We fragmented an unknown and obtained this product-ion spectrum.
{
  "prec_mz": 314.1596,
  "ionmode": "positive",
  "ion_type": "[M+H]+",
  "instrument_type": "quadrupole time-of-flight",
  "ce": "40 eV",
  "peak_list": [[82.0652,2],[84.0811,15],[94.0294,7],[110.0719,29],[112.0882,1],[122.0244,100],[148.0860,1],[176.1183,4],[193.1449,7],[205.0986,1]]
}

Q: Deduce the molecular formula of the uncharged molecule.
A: C16H19N5O2
Q: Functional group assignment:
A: amide, pyridine, piperidine
Q: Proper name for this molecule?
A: 5-{4-[(6-methylpyridazin-3-yl)amino]piperidine-1-carbonyl}pyridin-2-ol
Q: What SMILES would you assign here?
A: Cc1ccc(NC2CCN(C(=O)c3ccc(O)nc3)CC2)nn1
